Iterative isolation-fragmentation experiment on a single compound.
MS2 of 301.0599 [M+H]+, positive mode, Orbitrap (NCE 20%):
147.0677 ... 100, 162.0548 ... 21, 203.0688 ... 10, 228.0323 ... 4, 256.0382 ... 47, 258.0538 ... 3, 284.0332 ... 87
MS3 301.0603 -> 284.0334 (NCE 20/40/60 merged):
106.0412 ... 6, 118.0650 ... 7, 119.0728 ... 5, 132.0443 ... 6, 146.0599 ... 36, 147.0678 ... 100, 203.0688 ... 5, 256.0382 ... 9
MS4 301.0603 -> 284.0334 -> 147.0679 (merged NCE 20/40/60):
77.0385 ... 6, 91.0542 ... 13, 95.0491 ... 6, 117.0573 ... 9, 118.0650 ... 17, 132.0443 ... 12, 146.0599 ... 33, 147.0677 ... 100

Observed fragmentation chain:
C10H13N4O5S+ -(H3N)-> C10H10N3O5S+ -(CHN2O4S)-> C9H9NO+
{"formula": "C10H12N4O5S", "smiles": "CN1c2cc(O)c(N=NC(N)=O)cc2CC1S(=O)(=O)O", "name": "Carbazochrome sulfonic acid"}
